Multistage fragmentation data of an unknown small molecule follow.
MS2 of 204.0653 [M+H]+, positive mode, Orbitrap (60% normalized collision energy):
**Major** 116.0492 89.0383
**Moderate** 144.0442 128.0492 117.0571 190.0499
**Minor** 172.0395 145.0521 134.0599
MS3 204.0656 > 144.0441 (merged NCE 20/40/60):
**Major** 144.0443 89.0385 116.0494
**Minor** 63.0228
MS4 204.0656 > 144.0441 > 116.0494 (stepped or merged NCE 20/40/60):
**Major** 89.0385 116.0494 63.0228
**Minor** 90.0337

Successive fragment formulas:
C11H10NO3+ -(C2H4O2)-> C9H6NO+ -(CO)-> C8H6N+
FORMULA: C11H9NO3
NAME: 4-methoxyquinoline-3-carboxylic acid
SMILES: c1cccc2ncc(C(=O)O)c(OC)c12
